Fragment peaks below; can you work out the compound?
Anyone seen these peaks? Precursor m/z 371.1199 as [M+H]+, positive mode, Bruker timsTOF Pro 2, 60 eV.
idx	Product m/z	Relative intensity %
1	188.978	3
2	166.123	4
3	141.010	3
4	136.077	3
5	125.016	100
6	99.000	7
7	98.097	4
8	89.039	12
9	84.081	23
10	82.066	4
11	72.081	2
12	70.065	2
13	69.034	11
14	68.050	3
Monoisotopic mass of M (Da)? 370.1118. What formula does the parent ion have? C17H24ClN2O3S+. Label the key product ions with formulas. 125.016 C7H6Cl+; 89.039 C7H5+; 84.081 C5H10N+; 82.066 C5H8N+; 69.034 C4H5O+. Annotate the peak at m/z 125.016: C7H6Cl+. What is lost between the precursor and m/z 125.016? C10H18N2O3S. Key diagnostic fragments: 125.016 = chlorobenzyl. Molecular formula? C17H23ClN2O3S. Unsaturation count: 7. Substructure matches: amide, sulfonamide, benzene ring, piperazine, aryl chloride. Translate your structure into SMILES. Cc1cccc(Cl)c1S(=O)(=O)N1CCN(C(=O)C2CC2)CC1(C)C.
